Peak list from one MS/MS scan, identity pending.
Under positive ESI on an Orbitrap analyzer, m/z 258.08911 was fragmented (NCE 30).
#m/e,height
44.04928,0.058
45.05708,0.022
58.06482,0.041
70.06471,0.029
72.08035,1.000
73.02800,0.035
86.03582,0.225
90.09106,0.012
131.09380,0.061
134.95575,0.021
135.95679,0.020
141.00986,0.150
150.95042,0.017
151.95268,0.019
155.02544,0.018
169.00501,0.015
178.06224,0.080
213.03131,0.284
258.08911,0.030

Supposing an [M+H]+ ion, M works out to 258.08911 - 1.0073 = 257.0818 Da.
Accurate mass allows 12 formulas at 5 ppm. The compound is C12H16ClNO3 (-0.1 ppm, 5 rings plus double bonds).
Diagnostic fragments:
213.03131 C10H10ClO3+, loss of dimethylamine or ethylamine (C2H7N)
141.00986 C7H6ClO+, loss of C5H11NO2
131.09380 C6H13NO2+, loss of C6H4ClO
86.03582 C4H6O2+, loss of C8H11ClNO
72.08035 C4H10N+, loss of C8H7ClO3
Here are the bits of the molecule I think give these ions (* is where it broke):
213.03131 *CCOC(=O)COc1ccc(Cl)cc1
141.00986 *COc1ccc(Cl)cc1
131.09380 *CC(=O)OCCN(C)C
86.03582 *CCOC(=O)C*
Our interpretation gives meclofenoxate (C12H16ClNO3): CN(C)CCOC(=O)COc1ccc(Cl)cc1
What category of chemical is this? Benzene and substituted derivatives / Phenoxyacetic acid derivatives
